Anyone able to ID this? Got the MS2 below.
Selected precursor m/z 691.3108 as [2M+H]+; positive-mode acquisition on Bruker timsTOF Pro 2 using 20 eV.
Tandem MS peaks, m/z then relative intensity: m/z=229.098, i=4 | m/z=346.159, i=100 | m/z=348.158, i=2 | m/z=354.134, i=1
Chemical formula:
C18H23N3O2S
In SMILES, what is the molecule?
O=C(c1ccc2c(c1)[nH]c(=O)n2C1CCCC1)N1CCCSCC1
